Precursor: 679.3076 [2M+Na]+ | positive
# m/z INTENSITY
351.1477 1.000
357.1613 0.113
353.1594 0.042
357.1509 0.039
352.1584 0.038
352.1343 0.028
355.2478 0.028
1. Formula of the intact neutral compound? C19H21FN2O2
2. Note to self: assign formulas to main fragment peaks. 351.1477 C19H21FN2NaO2+
3. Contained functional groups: amide, benzene ring, aryl fluoride
4. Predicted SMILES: N(CC(=O)NCc1ccc(CC)cc1)C(=O)Cc1cccc(F)c1
5. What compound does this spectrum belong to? N-[(4-ethylphenyl)methyl]-2-[2-(3-fluorophenyl)acetamido]acetamide
6. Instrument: Bruker timsTOF Pro 2
7. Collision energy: stepped 20/40/60 eV
